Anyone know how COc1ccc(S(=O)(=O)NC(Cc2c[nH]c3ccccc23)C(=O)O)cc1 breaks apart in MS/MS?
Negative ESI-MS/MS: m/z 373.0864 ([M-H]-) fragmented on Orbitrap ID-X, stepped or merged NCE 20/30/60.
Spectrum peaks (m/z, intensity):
- 63.9617 [17] O2S-
- 72.0083 [2] C2H2NO2-
- 93.0337 [2] C6H5O-
- 107.0368 [5]
- 108.0208 [4]
- 142.0651 [8] C10H8N-
- 155.9875 [3] C6H4O3S-
- 171.0106 [100] C7H7O3S-
- 186.0217 [6] C7H8NO3S-
- 186.0545 [6] C11H8NO2-
- 373.0839 [20] C18H17N2O5S-
